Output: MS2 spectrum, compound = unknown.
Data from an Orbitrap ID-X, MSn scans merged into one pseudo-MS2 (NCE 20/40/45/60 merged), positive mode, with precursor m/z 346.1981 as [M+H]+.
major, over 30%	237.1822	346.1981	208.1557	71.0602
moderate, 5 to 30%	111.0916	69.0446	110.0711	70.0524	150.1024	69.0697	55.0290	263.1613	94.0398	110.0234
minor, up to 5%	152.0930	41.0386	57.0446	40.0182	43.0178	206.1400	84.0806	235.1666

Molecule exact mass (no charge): 345.1913. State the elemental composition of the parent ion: C16H24N7O2+. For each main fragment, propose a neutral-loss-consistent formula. 237.1822 C11H21N6+, 208.1557 C10H18N5+, 69.0446 C3H5N2+. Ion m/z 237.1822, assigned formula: C11H21N6+. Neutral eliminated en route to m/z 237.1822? C5H3NO2. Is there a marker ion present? 84.0806 = tetrahydropyridinium (piperidine type). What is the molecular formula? C16H23N7O2. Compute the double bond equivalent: 9. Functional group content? amide, piperidine. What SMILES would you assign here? Cc1oncc1C(=O)NCc1nc(N(C)C)nc(N2CCCCC2)n1.
